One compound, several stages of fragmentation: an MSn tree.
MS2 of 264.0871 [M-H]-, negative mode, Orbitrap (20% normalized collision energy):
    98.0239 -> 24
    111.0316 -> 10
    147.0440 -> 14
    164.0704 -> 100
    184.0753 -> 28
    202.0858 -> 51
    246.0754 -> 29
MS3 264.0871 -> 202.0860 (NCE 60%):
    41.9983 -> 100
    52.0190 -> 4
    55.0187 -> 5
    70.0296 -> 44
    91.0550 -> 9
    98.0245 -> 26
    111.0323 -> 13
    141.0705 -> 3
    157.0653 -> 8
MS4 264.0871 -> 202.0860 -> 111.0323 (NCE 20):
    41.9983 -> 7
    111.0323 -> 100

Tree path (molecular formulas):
C13H14NO5- -(CH2O3)-> C12H12NO2- -(C7H7)-> C5H5NO2-
formula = C13H15NO5
smiles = O=C(O)CCC(=O)NC(Cc1ccccc1)C(=O)O
name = Succinic acid L-phenylalanine
